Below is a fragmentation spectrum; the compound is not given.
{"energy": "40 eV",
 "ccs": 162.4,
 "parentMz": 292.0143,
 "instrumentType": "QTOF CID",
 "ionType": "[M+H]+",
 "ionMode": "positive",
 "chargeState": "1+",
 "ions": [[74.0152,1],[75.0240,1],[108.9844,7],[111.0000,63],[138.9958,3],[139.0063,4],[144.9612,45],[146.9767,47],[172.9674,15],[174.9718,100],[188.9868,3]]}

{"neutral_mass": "291.0065", "precursor_ion": "C11H12Cl2NO4+", "fragments": "174.9718 C7H5Cl2O+; 146.9767 C6H5Cl2+; 111.0000 C6H4Cl+", "formula": "C11H11Cl2NO4", "rdbe": "6", "smiles": "CC(NC(=O)COc1ccc(Cl)cc1Cl)C(=O)O", "name": "2-[2-(2,4-dichlorophenoxy)acetamido]propanoic acid"}
